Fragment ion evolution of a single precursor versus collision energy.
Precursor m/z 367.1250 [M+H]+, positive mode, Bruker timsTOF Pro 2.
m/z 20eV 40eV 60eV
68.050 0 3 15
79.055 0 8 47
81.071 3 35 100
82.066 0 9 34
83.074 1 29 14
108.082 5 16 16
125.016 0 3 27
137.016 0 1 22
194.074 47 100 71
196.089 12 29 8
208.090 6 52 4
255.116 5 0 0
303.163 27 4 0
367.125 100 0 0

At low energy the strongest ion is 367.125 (C18H24ClN2O2S+), but at high energy 81.071 (C6H9+) outgrows it.
Formula: C18H23ClN2O2S. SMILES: N#CC1(CS(=O)(=O)N2CCC(c3ccc(Cl)cc3)CC2)CCCC1.
